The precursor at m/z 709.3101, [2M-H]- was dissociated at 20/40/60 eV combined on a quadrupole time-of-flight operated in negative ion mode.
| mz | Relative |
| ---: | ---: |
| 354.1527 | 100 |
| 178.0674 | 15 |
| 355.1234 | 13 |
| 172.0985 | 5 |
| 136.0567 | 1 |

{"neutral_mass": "355.1595", "formula": "C18H23F2NO4", "fragments": "354.1527 C18H22F2NO4-; 178.0674 C10H9FNO-; 172.0985 C8H14NO3-", "smiles": "O=C(CCCc1c(F)cccc1F)NCC(C(=O)O)C1CCOCC1", "name": "3-[4-(2,6-difluorophenyl)butanamido]-2-(oxan-4-yl)propanoic acid"}
